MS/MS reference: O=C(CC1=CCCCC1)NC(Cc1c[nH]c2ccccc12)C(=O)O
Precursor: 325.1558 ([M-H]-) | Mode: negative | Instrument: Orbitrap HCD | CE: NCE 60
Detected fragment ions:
{"ms2": {"116.0499": 1.000, "74.0242": 0.752, "142.0655": 0.314, "203.0819": 0.082, "41.9980": 0.081, "72.0085": 0.081, "159.0920": 0.081, "130.0656": 0.045, "186.0553": 0.021}}
